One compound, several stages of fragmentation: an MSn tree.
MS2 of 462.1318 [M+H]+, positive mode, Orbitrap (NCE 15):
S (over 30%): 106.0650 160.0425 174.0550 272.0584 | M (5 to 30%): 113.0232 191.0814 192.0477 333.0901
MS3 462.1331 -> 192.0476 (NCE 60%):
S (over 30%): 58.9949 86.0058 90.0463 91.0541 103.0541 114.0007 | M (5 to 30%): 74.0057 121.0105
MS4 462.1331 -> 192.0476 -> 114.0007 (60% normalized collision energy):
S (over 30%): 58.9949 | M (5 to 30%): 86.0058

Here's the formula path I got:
C21H24N3O7S+ -(C11H14N2O6)-> C10H10NOS+
1. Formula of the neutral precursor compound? C21H23N3O7S
2. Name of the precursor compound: Lenampicillin
3. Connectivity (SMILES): Cc1oc(=O)oc1COC(=O)C1N2C(=O)C(NC(=O)C(N)c3ccccc3)C2SC1(C)C
